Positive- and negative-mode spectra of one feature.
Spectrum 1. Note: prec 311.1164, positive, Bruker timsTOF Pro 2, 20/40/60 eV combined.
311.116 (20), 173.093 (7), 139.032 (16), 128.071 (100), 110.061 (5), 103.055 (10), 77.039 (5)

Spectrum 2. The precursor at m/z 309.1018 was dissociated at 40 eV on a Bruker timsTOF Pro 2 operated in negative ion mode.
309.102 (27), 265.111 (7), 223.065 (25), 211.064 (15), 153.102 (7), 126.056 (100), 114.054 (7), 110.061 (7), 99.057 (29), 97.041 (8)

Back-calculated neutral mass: 310.1091 from 311.1164 as [M+H]+, 310.1091 from 309.1018 as [M-H]-.
Which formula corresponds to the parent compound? C15H19ClN2O3
Give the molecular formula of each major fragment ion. from the [M+H]+ precursor, 173.093 C7H13N2O3+, 139.032 C8H8Cl+, 128.071 C6H10NO2+, 110.061 C6H8NO+, 103.055 C8H7+
Annotation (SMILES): CC(NC(=O)CN1CCC(C(=O)O)C1)c1ccccc1Cl
